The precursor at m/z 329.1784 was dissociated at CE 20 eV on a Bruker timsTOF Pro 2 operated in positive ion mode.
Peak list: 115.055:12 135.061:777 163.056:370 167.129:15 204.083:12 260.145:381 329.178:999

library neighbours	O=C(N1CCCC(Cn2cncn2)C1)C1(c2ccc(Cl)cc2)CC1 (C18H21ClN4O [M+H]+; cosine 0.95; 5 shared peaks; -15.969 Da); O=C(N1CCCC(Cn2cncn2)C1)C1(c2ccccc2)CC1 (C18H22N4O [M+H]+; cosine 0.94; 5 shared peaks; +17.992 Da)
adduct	[M+H]+
candidate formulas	C10H23ClF2N8 (+2.7 ppm), C18H21FN4O (+3.6 ppm), C10H25FN6O3S (+5.6 ppm); 37 CHNOPSFCl formulas within 10 ppm
formula	C18H21FN4O
precursor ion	C18H22FN4O+
fragments	260.145 C16H19FNO+, 163.056 C10H8FO+, 135.061 C9H8F+
rdbe	10
smiles	O=C(N1CCCC(Cn2cncn2)C1)C1(c2ccc(F)cc2)CC1
